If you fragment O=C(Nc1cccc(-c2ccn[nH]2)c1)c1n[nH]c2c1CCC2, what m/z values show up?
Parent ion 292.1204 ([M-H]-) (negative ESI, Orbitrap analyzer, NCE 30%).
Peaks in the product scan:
LARGE, >30%	184.0509, 249.1139, 292.1199, 41.9981
MEDIUM, 5-30%	107.0610, 52.0188, 158.0717
SMALL, <5%	105.0454
